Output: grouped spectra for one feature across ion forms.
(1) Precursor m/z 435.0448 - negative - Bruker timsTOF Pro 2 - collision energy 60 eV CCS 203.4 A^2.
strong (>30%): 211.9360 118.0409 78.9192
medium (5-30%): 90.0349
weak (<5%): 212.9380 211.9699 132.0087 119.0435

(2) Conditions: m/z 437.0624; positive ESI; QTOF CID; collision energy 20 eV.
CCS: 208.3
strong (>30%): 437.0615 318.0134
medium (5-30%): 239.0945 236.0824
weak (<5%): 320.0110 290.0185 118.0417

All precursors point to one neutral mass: 436.0521 from 435.0448 as [M-H]-, 436.0551 from 437.0624 as [M+H]+.
{"formula": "C21H17BrN4O2", "fragments": "from the [M+H]+ precursor, 318.0134 C15H13BrNO2+; 290.0185 C14H13BrNO+; 236.0824 C14H10N3O+", "name": "4-[(1H-1,2,3-benzotriazol-1-yl)methyl]-N-(5-bromo-2-methoxyphenyl)benzamide", "smiles": "c1cc(Cn2nnc3ccccc32)ccc1C(=O)Nc1cc(Br)ccc1OC"}
